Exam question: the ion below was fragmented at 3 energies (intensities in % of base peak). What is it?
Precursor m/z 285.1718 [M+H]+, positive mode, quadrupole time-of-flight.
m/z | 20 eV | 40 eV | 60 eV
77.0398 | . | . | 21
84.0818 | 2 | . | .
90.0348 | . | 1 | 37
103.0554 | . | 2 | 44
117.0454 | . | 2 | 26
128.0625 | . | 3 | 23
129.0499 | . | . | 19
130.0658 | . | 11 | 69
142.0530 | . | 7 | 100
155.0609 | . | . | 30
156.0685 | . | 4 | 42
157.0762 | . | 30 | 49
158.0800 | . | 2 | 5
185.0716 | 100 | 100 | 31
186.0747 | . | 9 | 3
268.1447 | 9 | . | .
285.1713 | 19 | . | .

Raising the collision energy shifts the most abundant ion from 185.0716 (C11H9N2O+) to 142.0530 (C9H6N2+).
{"fragments": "185.0716 C11H9N2O+; 157.0762 C10H9N2+; 156.0685 C10H8N2+; 155.0609 C10H7N2+; 142.0530 C9H6N2+; 130.0658 C9H8N+; 90.0348 C6H4N+; 77.0398 C6H5+", "formula": "C16H20N4O", "smiles": "Cc1cnn(-c2ccc(C(=O)N3CCCC(N)C3)cc2)c1"}
